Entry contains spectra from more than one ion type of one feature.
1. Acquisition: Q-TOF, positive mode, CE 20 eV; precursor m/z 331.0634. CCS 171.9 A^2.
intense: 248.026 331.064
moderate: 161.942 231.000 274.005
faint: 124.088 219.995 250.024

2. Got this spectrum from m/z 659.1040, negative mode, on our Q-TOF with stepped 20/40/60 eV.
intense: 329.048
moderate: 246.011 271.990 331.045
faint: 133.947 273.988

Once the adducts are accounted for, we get 330.0561 from 331.0634 as [M+H]+, 330.0556 from 659.1040 as [2M-H]-.
Formula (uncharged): C12H15ClN4O3S. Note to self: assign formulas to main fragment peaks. from the [2M-H]- precursor, 329.048 C12H14ClN4O3S-; 271.990 C9H7ClN3O3S-; 246.011 C8H9ClN3O2S-. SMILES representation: O=C(NC1CC1)NC1CCN(C(=O)c2snc(O)c2Cl)C1.
